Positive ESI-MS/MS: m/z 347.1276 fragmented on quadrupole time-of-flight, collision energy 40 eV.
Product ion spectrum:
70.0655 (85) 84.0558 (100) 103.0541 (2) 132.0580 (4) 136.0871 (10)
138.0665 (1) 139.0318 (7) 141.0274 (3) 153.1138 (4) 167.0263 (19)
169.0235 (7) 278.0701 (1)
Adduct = [M+H]+
Formula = C17H19ClN4O2
Smiles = Cn1cnnc1C1CCCN1C(=O)C1COc2ccc(Cl)cc2C1
